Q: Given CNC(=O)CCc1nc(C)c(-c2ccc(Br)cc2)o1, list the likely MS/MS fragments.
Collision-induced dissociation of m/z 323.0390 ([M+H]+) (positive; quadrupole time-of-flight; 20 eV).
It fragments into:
m/z (Th):
180.966 249.987 291.997 305.029 323.039
rel_int:
3 14 100 9 47
